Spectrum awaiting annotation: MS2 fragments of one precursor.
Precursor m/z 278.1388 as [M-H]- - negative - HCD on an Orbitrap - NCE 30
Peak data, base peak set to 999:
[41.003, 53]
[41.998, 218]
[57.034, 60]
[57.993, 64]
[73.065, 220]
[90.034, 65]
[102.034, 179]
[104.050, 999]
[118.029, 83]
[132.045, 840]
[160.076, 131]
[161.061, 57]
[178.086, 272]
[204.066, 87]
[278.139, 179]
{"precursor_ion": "C15H20NO4-", "neutral_losses": "C5H8O2 (C5H8O2 (Boc group as isobutene + CO2)) to 178.086", "diagnostic_ions": "41.998 = cyanate", "formula": "C15H21NO4", "rdbe": "6", "groups": "carboxylic acid; carbamate; benzene ring", "smiles": "CC(C)(C)OC(=O)N(CCC(=O)O)Cc1ccccc1"}
